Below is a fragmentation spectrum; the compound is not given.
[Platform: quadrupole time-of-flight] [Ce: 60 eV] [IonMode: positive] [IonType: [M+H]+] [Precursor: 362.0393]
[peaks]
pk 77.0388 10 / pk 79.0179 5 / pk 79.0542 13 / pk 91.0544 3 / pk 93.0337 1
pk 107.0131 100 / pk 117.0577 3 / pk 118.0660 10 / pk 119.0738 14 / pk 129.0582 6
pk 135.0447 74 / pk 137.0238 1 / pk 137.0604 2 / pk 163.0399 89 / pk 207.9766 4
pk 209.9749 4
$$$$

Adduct [M+H]+ -> M = 362.0393 - 1.0073 = 361.0320 Da
Allowing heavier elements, C17H16BrNO3 fits at +1.9 ppm (RDBE 10).
Fragment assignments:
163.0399 C9H7O3+, loss of C8H10BrN
135.0447 C8H7O2+, loss of C9H10BrNO
119.0738 C8H9N+, loss of C9H8BrO3
118.0660 C8H8N+, loss of C9H9BrO3
107.0131 C6H3O2+, loss of C11H14BrNO
79.0542 C6H7+, loss of C11H10BrNO3
77.0388 C6H5+, loss of C11H12BrNO3; phenyl
Hence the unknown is CCc1cc(Br)ccc1NC(=O)c1ccc2c(c1)OCCO2, corresponding to C17H16BrNO3.
